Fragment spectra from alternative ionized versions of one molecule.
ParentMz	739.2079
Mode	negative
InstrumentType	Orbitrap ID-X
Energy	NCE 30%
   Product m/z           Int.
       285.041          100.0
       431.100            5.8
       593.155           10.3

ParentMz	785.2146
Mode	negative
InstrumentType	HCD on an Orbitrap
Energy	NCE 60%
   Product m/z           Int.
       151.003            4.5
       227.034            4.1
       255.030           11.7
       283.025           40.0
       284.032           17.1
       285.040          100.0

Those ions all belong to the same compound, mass 740.2152 from 739.2079 as [M-H]-; 740.2164 from 785.2146 as [M+HCOO]-.
Formula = C33H40O19
Fragments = from the [M-H]- precursor, 431.100 C21H19O10-, 285.041 C15H9O6-
Class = Phenylpropanoids and polyketides / Flavonoids
Np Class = Shikimates and Phenylpropanoids; Flavonoids; Flavonols
Smiles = CC1OC(Oc2c(-c3ccc(O)cc3)oc3cc(OC4OC(C)C(O)C(O)C4OC4OC(CO)C(O)C(O)C4O)cc(O)c3c2=O)C(O)C(O)C1O
Name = Grosvenorine
Reported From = Sedum sarmentosum
